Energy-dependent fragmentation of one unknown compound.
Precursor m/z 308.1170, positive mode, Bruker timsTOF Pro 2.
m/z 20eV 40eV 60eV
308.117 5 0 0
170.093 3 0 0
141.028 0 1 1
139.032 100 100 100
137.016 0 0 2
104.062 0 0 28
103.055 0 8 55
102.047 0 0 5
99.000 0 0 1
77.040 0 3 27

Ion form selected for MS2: [M+H]+. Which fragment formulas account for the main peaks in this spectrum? 139.032 C8H8Cl+, 104.062 C8H8+, 103.055 C8H7+, 77.040 C6H5+. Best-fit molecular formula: C15H18ClN3O2. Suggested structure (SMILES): Cc1cc(Cl)ccc1CN1CCN2C(=O)C(=O)NCC2C1.
